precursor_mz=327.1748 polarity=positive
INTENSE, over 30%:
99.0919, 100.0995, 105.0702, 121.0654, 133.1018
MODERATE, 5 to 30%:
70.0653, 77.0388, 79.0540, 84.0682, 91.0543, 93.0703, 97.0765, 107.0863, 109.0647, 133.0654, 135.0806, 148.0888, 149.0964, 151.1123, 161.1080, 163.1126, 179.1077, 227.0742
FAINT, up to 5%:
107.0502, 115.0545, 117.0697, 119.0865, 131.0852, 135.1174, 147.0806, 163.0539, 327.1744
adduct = [M+H]+
formula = C16H26N2O3S
precursor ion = C16H27N2O3S+
fragments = 133.1018 C10H13+; 121.0654 C8H9O+; 105.0702 C8H9+; 100.0995 C5H12N2+; 99.0919 C5H11N2+
smiles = COc1cc(C)c(C(C)C)cc1S(=O)(=O)N1CCN(C)CC1
instrument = Bruker timsTOF Pro 2
collision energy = 40 eV
ccs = 180.0
